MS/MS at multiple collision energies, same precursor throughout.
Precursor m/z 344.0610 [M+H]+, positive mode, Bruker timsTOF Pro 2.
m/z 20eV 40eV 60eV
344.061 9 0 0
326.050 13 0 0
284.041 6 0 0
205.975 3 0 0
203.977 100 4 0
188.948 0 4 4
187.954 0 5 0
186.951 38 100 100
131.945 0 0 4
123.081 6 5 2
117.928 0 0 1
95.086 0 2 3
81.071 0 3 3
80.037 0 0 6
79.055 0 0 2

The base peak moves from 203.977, C5H7BrN3O+, at the lowest energy to 186.951, C5H4BrN2O+, at the highest.
formula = C13H18BrN3O3
smiles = Cn1cc(Br)c(C(=O)NC2(CC(=O)O)CCCCC2)n1
